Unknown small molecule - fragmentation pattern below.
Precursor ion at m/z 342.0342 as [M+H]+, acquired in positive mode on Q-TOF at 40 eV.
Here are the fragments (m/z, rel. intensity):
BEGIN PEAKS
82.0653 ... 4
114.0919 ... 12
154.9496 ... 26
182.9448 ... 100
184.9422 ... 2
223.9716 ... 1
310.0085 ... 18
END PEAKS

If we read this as [M+H]+, the neutral should be 342.0342 - 1.0073 = 341.0269 Da.
The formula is C14H16BrNO4 (+1.9 ppm, RDBE 7).
Fragment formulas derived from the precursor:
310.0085 C13H13BrNO3+, loss of methanol (CH4O)
182.9448 C7H4BrO+, loss of C7H13NO3
154.9496 C6H4Br+, loss of C8H13NO4
114.0919 C6H12NO+, loss of C8H5BrO3
82.0653 C5H8N+, loss of C9H9BrO4
Substructure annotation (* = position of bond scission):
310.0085 *CC1(C(=O)O)CCCN1C(=O)c1cccc(Br)c1
182.9448 *C(=O)c1cccc(Br)c1
154.9496 *c1cccc(Br)c1
114.0919 *N1CCCC1(*)COC
Annotation: COCC1(C(=O)O)CCCN1C(=O)c1cccc(Br)c1, C14H16BrNO4
